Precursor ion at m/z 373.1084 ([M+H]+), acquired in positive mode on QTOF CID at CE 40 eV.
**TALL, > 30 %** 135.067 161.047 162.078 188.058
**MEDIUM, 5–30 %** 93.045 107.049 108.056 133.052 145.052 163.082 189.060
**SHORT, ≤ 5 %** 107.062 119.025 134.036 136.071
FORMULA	C16H16N6O3S
GROUPS	urea, benzene ring, pyridine
SMILES	O=S(C)(=O)c1ccc(CNC(=O)Nc2cccnc2-n2cncn2)cc1
